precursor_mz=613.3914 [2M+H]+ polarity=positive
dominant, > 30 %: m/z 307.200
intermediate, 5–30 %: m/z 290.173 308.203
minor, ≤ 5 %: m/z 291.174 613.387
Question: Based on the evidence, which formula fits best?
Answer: C15H25F3N2O
Question: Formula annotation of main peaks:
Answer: 307.200 C15H26F3N2O+, 290.173 C15H23F3NO+
Question: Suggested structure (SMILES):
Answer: CCC(CC)(CNC(=O)C1CC2CC(N)C2C1)C(F)(F)F
Question: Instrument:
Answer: Bruker timsTOF Pro 2
Question: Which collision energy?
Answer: 20 eV
Question: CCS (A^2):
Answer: 247.0
